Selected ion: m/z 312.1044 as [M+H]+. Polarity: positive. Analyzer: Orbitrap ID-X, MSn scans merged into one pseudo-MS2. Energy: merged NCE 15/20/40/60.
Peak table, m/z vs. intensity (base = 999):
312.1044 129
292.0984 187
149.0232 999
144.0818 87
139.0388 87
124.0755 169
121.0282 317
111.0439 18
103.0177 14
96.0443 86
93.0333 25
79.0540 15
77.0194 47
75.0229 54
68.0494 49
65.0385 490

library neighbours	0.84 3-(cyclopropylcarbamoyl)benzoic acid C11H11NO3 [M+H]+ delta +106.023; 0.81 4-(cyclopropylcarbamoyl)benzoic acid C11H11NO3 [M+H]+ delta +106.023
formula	C15H15F2NO4
fragments	292.0984 C15H15FNO4+, 149.0232 C8H5O3+, 124.0755 C7H10NO+, 121.0282 C7H5O2+, 65.0385 C5H5+
neutral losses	FH (hydrogen fluoride) to 292.0984
groups	carboxylic acid, amide, benzene ring
smiles	O=C(O)c1cccc(C(=O)NCC23OCCCC2C3(F)F)c1
